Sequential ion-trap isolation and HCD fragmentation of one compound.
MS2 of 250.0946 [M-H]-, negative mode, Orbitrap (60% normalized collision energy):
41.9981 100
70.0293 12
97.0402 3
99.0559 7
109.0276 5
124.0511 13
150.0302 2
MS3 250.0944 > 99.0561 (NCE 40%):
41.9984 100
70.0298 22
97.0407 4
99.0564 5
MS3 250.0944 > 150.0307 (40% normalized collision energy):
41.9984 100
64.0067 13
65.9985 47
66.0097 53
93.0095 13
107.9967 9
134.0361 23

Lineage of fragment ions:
C10H12N5O3- -(C6H5N3O2)-> C4H7N2O-
C10H12N5O3- -(C4H8N2O)-> C6H4N3O2-
{"formula": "C10H13N5O3", "smiles": "COc1nccc(NC(=O)N2CCNC(=O)C2)n1"}
